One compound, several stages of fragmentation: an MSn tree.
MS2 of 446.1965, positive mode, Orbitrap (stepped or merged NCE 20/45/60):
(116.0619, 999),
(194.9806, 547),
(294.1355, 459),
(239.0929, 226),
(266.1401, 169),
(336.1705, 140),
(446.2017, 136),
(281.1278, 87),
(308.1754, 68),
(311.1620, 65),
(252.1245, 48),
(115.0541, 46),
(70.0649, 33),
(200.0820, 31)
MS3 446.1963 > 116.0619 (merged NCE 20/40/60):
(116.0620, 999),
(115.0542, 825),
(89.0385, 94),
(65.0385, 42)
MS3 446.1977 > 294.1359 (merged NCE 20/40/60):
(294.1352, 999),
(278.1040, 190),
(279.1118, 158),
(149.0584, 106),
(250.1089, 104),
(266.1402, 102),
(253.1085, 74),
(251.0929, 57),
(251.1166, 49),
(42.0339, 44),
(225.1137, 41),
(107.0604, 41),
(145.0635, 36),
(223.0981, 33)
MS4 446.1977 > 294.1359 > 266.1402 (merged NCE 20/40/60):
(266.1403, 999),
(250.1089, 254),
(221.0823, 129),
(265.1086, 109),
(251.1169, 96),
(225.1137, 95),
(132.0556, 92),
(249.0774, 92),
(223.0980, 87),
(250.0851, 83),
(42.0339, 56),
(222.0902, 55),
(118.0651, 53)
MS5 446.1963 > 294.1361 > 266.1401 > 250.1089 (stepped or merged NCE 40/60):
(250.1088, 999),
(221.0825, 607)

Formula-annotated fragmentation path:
C20H28N7O3S+ -(C11H20N7O3S)-> C9H8+
C20H28N7O3S+ -(C4H12N2O2S)-> C16H16N5O+ -(CO)-> C15H16N5+ -(CH4)-> C14H12N5+
How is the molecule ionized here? [M+H]+. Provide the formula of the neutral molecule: C20H27N7O3S. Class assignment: Diazinanes / Piperazines. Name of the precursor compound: Cerdulatinib. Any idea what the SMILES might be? CCS(=O)(=O)N1CCN(c2ccc(Nc3ncc(C(N)=O)c(NC4CC4)n3)cc2)CC1.
